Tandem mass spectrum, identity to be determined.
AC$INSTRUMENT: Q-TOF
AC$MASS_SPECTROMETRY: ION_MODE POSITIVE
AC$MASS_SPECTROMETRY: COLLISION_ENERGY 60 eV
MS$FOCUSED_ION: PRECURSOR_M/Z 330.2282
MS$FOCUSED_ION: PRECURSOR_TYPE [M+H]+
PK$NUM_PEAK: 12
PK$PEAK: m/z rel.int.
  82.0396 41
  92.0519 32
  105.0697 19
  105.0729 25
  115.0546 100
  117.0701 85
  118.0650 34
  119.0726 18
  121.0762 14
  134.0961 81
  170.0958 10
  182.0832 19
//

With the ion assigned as [M+H]+, the free molecule has mass 330.2282 - 1.0073 = 329.2209.
Candidates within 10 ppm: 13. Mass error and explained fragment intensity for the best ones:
C18H27N5O -1.9 ppm, 88%
C18H32FNOS +6.3 ppm, 37%
C16H32N3O2P -7.0 ppm, 40%
C21H31NS +9.7 ppm, 85%
The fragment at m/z 82.0396 argues against C21H31NS, since only C18H27N5O gives a fit, namely C3H4N3+.
C18H27N5O was retained as the molecular formula: -1.9 ppm, RDBE 8, best fragment agreement.
What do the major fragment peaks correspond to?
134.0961 C9H12N+, loss of C9H16N4O
117.0701 C9H9+, loss of C9H19N5O
115.0546 C9H7+, loss of C9H21N5O
105.0697 C8H9+, loss of C10H19N5O
82.0396 C3H4N3+, loss of C15H24N2O
Candidate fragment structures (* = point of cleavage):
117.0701 *CC(*)c1ccc(C)cc1
115.0546 *CC(*)c1ccc(C)cc1
105.0697 *C(*)c1ccc(C)cc1
82.0396 *Cc1nncn1*
Answer: N-[2-(dimethylamino)-2-(4-methylphenyl)ethyl]-2-[4-(propan-2-yl)-4H-1,2,4-triazol-3-yl]acetamide; C18H27N5O; Cc1ccc(C(CNC(=O)Cc2nncn2C(C)C)N(C)C)cc1
Stereochemistry: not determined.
